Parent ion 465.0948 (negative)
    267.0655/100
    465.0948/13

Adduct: [M+Cl]-
Neutral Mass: 430.1264
Formula: C22H22O9
Fragments: 267.0655 C16H11O4-
Np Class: Shikimates and Phenylpropanoids > Isoflavonoids
Smiles: COc1ccc(-c2coc3cc(OC4OC(CO)C(O)C(O)C4O)ccc3c2=O)cc1
Name: Ononin
Instrument: Orbitrap ID-X
Collision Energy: NCE 15
